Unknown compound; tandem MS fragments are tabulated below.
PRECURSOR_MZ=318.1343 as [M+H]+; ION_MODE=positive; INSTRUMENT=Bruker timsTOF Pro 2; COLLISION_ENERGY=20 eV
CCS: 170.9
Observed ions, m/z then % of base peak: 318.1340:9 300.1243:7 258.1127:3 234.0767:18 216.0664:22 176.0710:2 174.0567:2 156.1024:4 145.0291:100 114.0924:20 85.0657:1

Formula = C17H19NO5
Groups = carboxylic acid, amide, benzene ring, furan
Smiles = O=C(O)CCN(C(=O)c1coc2ccccc12)C1CCOCC1
